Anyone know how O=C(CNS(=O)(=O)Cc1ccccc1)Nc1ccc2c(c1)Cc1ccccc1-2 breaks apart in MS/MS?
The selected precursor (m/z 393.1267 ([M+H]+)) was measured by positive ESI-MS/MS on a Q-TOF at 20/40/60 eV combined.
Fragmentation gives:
peak_list <- data.frame(productMz = c(91.0547, 272.1436, 194.0969, 120.0814, 329.1649, 181.0887, 180.0809),
  relInt = c(999, 383, 275, 150, 125, 105, 24))
Collision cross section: 199.0
